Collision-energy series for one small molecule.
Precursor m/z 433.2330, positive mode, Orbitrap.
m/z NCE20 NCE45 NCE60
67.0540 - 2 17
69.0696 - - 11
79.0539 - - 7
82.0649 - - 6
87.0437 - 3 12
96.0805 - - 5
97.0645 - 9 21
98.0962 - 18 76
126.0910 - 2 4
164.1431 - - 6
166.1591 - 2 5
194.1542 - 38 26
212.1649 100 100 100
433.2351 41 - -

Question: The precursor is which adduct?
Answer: [M+H]+
Question: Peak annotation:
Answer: 212.1649 C12H22NO2+, 194.1542 C12H20NO+, 98.0962 C6H12N+, 97.0645 C6H9O+, 87.0437 C4H7O2+, 69.0696 C5H9+, 67.0540 C5H7+
Question: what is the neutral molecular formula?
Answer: C23H32N2O6
Question: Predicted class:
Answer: Benzisoxazoles
Question: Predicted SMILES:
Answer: OC1(CN2CCC(COc3noc4cccc(OC5CCOC5)c34)CC2)CCOCC1
